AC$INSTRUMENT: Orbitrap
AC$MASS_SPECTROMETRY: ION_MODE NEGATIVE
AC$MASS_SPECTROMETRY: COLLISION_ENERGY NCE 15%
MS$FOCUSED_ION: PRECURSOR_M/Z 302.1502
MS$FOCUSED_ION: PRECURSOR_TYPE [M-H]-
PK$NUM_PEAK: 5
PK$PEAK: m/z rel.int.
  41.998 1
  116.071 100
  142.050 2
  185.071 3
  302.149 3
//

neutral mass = 303.1583
candidate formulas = C12H25F3NO2P (-0.1 ppm), C9H18FN9O2 (+2.4 ppm), C16H21N3O3 (-2.7 ppm); 11 CHNOPSFCl formulas within 5 ppm
formula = C16H21N3O3
class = Carboxylic acids and derivatives
smiles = C(C)(C)C(NC(=O)NCCc1c[nH]c2ccccc12)C(=O)O
